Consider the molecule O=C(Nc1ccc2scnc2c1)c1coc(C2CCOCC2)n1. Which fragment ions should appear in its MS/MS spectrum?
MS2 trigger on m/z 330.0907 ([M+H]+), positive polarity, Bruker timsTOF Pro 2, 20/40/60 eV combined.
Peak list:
m/z;Rel. Int.
94.066;95
122.061;78
149.017;77
150.056;112
152.071;93
177.012;464
180.066;518
330.092;999
